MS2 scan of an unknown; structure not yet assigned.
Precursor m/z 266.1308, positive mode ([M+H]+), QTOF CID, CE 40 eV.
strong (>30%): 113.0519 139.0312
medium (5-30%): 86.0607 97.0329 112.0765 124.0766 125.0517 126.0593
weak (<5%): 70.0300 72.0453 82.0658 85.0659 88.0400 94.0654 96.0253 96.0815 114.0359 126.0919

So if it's [M+H]+, the molecule itself is 266.1308 - 1.0073 = 265.1235 Da.
Candidate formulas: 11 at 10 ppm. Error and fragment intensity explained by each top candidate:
C15H20ClNO +0.7 ppm, 62%
C14H20NO2P +1.4 ppm, 92%
C11H21FNO3P -3.0 ppm, 52%
C13H16FN3O2 +3.3 ppm, 99%
Since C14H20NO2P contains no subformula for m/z 97.0329, and C13H16FN3O2 yields C5H4FN+, the latter is preferred.
Fragments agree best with C13H16FN3O2, which has 7 rings plus double bonds and a +3.3 ppm error.
Peak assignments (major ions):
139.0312 C6H4FN2O+, loss of C7H13NO
113.0519 C5H6FN2+, loss of C8H11NO2
112.0765 C6H10NO+, loss of C7H7FN2O
97.0329 C5H4FN+, loss of C8H13N2O2
96.0815 C6H10N+, loss of C7H7FN2O2
86.0607 C4H8NO+, loss of C9H9FN2O
72.0453 C3H6NO+, loss of C10H11FN2O
70.0300 C3H4NO+, loss of C10H13FN2O
Identity: 3-cyclopropyl-N-(3-fluoropyridin-4-yl)morpholine-4-carboxamide, C13H16FN3O2, structure O=C(Nc1ccncc1F)N1CCOCC1C1CC1.
